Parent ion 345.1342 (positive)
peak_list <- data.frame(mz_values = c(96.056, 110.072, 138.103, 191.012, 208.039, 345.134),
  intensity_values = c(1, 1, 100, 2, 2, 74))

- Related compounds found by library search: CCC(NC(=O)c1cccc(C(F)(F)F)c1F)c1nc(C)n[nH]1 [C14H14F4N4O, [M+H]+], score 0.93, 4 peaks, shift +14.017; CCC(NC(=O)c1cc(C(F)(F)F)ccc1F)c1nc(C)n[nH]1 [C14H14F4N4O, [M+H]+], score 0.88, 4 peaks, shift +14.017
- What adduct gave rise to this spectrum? [M+H]+
- Formula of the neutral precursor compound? C15H16F4N4O
- Which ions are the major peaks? 138.103 C7H12N3+
- Enter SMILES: Cc1nnc(C(NC(=O)c2cccc(C(F)(F)F)c2F)C(C)C)[nH]1
- Which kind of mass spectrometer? Bruker timsTOF Pro 2
- Which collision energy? 20 eV
- CCS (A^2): 177.8
